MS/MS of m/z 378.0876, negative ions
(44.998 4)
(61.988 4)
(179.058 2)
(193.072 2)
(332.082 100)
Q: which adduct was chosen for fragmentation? [M+HCOO]-. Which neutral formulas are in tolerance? C14H15N5O3S (-0.5 ppm), C17H11F4N3 (+1.5 ppm), C9H18F3N5OS2 (-3.3 ppm); 36 CHNOPSFCl formulas within 5 ppm. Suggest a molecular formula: C14H15N5O3S. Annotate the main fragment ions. 332.082 C14H14N5O3S-. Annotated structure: n1(C)c(=O)c2c(ncn2CC(=O)NCc2ccsc2)n(C)c1=O. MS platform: Orbitrap ID-X. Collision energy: 15% (normalized).
